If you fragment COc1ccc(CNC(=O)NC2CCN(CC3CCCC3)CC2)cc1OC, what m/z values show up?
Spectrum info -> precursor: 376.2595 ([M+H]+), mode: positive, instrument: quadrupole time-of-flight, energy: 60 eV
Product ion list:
strong (>30%): 151.076 [C9H11O2+]
medium (5-30%): 107.049 [C7H7O+] 98.097 [C6H12N+] 84.081 [C5H10N+] 108.057 166.160 [C11H20N+] 83.085 [C6H11+] 135.044 [C8H7O2+]
CCS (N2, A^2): 196.4
